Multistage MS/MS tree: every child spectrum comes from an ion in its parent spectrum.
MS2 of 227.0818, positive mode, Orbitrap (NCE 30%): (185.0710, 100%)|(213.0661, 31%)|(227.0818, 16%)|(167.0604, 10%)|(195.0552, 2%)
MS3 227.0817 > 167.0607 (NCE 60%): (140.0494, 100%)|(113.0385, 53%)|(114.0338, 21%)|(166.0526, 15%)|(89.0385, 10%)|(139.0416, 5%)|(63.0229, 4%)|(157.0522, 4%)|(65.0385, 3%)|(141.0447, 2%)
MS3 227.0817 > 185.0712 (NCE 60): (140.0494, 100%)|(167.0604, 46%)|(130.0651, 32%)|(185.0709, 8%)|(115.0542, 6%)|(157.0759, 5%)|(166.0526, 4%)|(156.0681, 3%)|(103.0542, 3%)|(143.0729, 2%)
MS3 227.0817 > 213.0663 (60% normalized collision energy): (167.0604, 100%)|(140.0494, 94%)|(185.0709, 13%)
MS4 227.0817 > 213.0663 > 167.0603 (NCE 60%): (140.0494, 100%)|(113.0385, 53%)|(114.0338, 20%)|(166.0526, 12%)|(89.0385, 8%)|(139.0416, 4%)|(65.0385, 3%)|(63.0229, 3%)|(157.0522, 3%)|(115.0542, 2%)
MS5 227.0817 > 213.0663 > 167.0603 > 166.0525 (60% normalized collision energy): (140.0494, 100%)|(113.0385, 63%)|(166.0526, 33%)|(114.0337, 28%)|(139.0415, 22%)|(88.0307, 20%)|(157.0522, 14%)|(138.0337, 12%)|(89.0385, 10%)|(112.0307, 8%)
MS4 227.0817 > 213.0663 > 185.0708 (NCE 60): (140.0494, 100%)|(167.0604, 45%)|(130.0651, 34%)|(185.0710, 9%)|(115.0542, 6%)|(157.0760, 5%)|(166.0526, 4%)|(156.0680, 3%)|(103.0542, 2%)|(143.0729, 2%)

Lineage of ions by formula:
C13H11N2O2+ -(C2H4O2)-> C11H7N2+
C13H11N2O2+ -(C2H2O)-> C11H9N2O+
C13H11N2O2+ -(CH2)-> C12H9N2O2+ -(CH2O2)-> C11H7N2+ -(H)-> C11H6N2+
C13H11N2O2+ -(CH2)-> C12H9N2O2+ -(CO)-> C11H9N2O+
{"adduct": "[M+H]+", "formula": "C13H10N2O2", "class": "Alkaloids and derivatives / Harmala alkaloids", "np_class": "Alkaloids; Tryptophan alkaloids; Carboline alkaloids", "smiles": "COC(=O)c1nccc2c1[nH]c1ccccc12", "name": "Methyl 9H-pyrido(3,4-b)indole-1-carboxylate", "reported_from": "Picrasma quassioides, Eurycoma longifolia, Ailanthus altissima, Picrasma crenata and others"}
